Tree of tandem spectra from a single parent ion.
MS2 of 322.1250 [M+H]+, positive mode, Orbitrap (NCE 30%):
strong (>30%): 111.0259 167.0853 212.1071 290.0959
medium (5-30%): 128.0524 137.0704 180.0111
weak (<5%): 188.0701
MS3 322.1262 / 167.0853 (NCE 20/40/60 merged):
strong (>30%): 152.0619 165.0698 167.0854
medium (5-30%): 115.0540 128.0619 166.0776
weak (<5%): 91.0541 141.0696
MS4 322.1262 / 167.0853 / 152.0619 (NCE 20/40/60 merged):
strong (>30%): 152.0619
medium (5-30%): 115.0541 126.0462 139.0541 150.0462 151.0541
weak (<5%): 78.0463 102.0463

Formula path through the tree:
C20H20NOS+, minus C7H9NOS gives C13H11+, minus CH3 gives C12H8+
Assigned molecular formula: C20H19NOS. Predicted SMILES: c1(CCNC(=O)Cc2ccc(-c3ccccc3)cc2)cccs1.
